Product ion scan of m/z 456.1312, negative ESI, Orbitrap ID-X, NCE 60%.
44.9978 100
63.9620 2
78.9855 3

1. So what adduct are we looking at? [M+HCOO]-
2. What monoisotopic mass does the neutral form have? 411.1327
3. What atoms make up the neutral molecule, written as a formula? C17H24F3NO5S
4. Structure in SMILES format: CN(C1c2cc(OCCCC(F)(F)F)ccc2OC(C)(C)C1O)S(C)(=O)=O
